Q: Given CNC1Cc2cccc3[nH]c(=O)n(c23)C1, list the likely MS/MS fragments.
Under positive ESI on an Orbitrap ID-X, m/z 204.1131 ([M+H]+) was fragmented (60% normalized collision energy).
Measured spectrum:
Peak m/z | Int.
:--- | :---
44.049 | 9.1
103.054 | 32.2
118.065 | 19.4
128.049 | 13.0
130.065 | 100.0
131.073 | 68.7
145.076 | 86.3
146.060 | 7.0
147.055 | 7.4
158.047 | 28.1
171.055 | 8.0
173.071 | 80.4
